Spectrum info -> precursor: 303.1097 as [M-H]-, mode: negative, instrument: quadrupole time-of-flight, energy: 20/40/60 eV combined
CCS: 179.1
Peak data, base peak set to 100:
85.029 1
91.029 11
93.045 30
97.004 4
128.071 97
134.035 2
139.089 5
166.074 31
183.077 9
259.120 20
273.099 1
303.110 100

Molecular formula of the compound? C14H16N4O4
Molecule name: 3-methyl-1-(2-{3-oxo-2H,3H-[1,2,4]triazolo[4,3-a]pyridin-2-yl}acetyl)pyrrolidine-3-carboxylic acid
Enter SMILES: CC1(C(=O)O)CCN(C(=O)Cn2nc3ccccn3c2=O)C1
